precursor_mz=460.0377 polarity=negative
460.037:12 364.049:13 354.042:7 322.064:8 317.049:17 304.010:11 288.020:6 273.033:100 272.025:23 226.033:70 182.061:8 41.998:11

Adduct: [M-H]-
Candidate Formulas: C12H18Cl2FN7O5S (-0.3 ppm), C19H13F6N3S2 (-1.2 ppm), C16H6F3N9O5 (+1.3 ppm), C22H21ClNO2PS2 (+2.1 ppm), C18H15N5O6S2 (-3.0 ppm); 191 CHNOPSFCl formulas within 5 ppm
Formula: C18H15N5O6S2
Diagnostic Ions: 41.998 = cyanate
Class: Benzenesulfonamides
Smiles: COc1nccnc1NS(=O)(=O)c1ccc(NC(=O)C=Cc2ccc([N+](=O)[O-])s2)cc1
Name: Necrosulfonamide
Instrument: Orbitrap ID-X
Collision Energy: 30% (normalized)
